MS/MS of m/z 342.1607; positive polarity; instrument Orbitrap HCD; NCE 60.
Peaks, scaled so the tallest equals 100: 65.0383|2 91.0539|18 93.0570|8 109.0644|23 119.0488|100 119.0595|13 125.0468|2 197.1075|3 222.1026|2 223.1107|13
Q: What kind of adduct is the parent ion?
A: [M+H]+
Q: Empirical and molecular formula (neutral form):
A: C22H19N3O
Q: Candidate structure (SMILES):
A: Cc1cccc(C(=O)Nc2c(-c3ccccc3)nc3cc(C)ccn23)c1
